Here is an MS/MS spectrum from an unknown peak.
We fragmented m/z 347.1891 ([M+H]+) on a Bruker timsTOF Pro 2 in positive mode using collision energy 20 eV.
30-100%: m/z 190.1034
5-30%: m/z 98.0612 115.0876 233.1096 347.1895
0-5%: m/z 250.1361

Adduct [M+H]+ -> M = 347.1891 - 1.0073 = 346.1818 Da
Accurate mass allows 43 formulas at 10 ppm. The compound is C18H23FN4O2 (+3.8 ppm, 9 rings plus double bonds).
Assigned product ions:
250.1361 C13H17FN3O+, loss of C5H7NO
233.1096 C13H14FN2O+, loss of C5H10N2O
190.1034 C12H13FN+, loss of C6H11N3O2
115.0876 C5H11N2O+, loss of C13H13FN2O
98.0612 C5H8NO+, loss of C13H16FN3O
The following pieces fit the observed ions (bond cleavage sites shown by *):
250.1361 *NC(=O)NC(C)Cc1cn(C)c2ccc(F)cc12
233.1096 *C(=O)NC(C)Cc1cn(C)c2ccc(F)cc12
190.1034 *C(C)Cc1cn(C)c2ccc(F)cc12
115.0876 *NC1CC(=O)N(C)C1
ID: CC(Cc1cn(C)c2ccc(F)cc12)NC(=O)NC1CC(=O)N(C)C1  FORMULA: C18H23FN4O2
